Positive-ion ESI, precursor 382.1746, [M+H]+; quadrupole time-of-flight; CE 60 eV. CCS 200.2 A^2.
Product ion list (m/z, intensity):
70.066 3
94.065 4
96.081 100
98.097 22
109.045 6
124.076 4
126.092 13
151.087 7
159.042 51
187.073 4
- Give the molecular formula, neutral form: C19H22F3N3O2
- Structure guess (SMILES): CC(C)(c1ccc(C(F)(F)F)cc1)c1nc(C2CN3CCCC3CO2)no1
